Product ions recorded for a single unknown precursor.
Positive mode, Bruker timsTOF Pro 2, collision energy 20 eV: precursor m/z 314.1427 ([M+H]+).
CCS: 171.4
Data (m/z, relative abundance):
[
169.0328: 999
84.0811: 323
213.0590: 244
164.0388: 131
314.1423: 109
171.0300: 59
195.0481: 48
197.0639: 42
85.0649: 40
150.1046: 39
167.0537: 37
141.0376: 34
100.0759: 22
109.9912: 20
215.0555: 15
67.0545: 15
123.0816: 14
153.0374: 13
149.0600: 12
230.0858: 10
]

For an [M+H]+ ion, the uncharged species has mass 314.1427 - 1.0073 = 313.1354 Da.
Taking C15H23NO4S from the 32 candidates at 10 ppm (+2.1 ppm error, RDBE 5).
Interpreting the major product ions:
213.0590 C10H13O3S+, loss of C5H11NO
197.0639 C10H13O2S+, loss of C5H11NO2
195.0481 C10H11O2S+, loss of C5H13NO2
169.0328 C8H9O2S+, loss of C7H15NO2
164.0388 C5H10NO3S+, loss of C10H14O
85.0649 C5H9O+, loss of C10H15NO3S
84.0811 C5H10N+, loss of C10H14O4S
Give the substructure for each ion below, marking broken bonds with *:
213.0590 *S(=O)(=O)c1cc(C)c(C)cc1OCC
169.0328 *c1cc(C)c(C)cc1S(*)(=O)=O
164.0388 *S(=O)(=O)NCC1CCCO1
85.0649 *CC1CCCO1
Match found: C15H23NO4S / CCOc1cc(C)c(C)cc1S(=O)(=O)NCC1CCCO1
